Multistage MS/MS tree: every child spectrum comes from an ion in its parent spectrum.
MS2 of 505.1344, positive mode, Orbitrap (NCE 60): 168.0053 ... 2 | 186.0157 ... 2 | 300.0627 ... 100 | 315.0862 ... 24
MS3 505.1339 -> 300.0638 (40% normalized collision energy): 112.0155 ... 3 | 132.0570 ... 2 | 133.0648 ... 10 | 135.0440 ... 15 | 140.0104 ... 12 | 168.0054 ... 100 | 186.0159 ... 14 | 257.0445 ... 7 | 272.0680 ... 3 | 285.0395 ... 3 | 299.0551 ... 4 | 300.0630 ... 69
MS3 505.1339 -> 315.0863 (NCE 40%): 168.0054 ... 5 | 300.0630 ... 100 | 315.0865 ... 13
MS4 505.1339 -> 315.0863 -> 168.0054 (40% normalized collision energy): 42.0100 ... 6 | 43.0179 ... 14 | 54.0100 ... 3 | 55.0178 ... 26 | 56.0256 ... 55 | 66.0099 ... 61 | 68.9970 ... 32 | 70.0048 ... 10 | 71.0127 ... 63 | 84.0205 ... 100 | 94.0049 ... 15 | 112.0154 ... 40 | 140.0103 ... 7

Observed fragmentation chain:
C24H25O12+ -(C8H13O6)-> C16H12O6+
C24H25O12+ -(C7H10O6)-> C17H15O6+
Question: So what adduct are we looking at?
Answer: [M+H]+
Question: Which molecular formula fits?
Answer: C24H24O12
Question: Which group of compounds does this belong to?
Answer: Phenylpropanoids and polyketides / Flavonoids
Question: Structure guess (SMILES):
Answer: COC(=O)C1OC(Oc2cc3oc(-c4ccc(OC)cc4)cc(=O)c3c(O)c2OC)C(O)C(O)C1O
Question: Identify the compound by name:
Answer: Comanthosid A
